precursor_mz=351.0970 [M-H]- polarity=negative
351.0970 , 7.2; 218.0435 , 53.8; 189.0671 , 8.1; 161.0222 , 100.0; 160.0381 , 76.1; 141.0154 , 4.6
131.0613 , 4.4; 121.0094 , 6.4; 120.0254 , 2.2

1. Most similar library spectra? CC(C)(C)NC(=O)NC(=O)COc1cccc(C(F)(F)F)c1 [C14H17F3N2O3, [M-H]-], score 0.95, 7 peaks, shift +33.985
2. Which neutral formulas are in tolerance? C13H17N6O4P (-1.7 ppm), C17H15F3N2O3 (+2.3 ppm), C12H16ClF3N6O (+4.7 ppm), C20H14F2N2O2 (+5.5 ppm); 106 CHNOPSFCl formulas within 10 ppm
3. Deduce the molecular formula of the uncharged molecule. C17H15F3N2O3
4. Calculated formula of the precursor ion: C17H14F3N2O3-
5. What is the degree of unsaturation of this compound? 10
6. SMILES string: FC(F)(F)c1cccc(OCC(=O)NC(=O)NCc2ccccc2)c1
7. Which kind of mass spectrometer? Bruker timsTOF Pro 2
8. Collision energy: 20/40/60 eV combined
9. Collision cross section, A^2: 184.6
